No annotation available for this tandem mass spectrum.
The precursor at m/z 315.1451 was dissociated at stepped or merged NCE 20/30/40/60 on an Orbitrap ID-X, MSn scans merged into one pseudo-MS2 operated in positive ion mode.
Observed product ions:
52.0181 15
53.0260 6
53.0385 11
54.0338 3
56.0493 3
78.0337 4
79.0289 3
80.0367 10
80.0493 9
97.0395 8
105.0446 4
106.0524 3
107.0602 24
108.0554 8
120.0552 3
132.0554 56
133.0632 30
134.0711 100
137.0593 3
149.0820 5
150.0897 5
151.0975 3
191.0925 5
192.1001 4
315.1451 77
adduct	[M+H]+
formula	C16H18N4O3
smiles	COc1ccccc1OCC(=O)NC1CN(c2cnccn2)C1
